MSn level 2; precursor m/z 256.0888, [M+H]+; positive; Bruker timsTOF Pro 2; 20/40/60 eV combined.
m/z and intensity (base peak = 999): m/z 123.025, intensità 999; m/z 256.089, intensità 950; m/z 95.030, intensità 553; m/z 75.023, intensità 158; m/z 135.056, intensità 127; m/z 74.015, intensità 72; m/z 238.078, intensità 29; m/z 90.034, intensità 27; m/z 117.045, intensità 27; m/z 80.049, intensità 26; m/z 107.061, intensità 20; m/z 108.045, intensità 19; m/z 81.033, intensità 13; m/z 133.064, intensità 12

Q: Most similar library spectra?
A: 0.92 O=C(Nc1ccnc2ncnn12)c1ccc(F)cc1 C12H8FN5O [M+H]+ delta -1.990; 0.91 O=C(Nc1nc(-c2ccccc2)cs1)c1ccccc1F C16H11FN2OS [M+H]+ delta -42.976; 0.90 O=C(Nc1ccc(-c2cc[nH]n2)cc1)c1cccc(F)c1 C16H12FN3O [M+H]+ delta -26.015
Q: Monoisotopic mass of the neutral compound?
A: 255.0808
Q: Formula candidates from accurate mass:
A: C14H10FN3O (+2.9 ppm), C7H18N3O3PS (+3.4 ppm), C13H15ClFNO (-4.3 ppm); 20 CHNOPSFCl formulas within 10 ppm
Q: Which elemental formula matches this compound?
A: C14H10FN3O
Q: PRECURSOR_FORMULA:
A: C14H11FN3O+
Q: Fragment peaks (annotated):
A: 123.025 C7H4FO+, 95.030 C6H4F+, 75.023 C6H3+
Q: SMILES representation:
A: O=C(Nc1ccc2cn[nH]c2c1)c1ccccc1F
